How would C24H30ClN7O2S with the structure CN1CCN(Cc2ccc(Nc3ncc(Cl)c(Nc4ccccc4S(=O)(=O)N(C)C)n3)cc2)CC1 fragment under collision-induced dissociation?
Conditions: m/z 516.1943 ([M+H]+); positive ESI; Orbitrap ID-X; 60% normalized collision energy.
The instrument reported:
104.049 <11> "C7H6N+";
138.001 <10> "C6H4NOS+";
191.024 <30>;
271.098 <20>;
272.106 <10>;
288.101 <49> "C14H15ClN5+";
307.075 <100>;
371.037 <20> "C17H12ClN4O2S+"
